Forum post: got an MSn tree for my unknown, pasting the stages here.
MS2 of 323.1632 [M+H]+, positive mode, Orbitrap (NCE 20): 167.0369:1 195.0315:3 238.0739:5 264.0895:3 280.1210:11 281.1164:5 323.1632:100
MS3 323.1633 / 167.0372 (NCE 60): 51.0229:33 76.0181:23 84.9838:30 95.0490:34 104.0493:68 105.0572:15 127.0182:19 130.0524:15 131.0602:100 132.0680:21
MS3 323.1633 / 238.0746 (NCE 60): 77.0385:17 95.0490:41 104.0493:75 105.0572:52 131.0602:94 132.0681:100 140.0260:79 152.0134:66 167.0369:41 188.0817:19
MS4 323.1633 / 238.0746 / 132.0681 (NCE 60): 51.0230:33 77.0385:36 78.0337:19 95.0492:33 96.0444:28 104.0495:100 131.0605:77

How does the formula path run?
C16H24ClN4O+, minus C8H16N2O gives C8H8ClN2+
C16H24ClN4O+, minus C5H11N gives C11H13ClN3O+, minus C3H5ClNO gives C8H8N2+
{"formula": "C16H23ClN4O", "smiles": "CC(C)N1CCN(C(=O)c2cc(NC3CC3)ncc2Cl)CC1"}
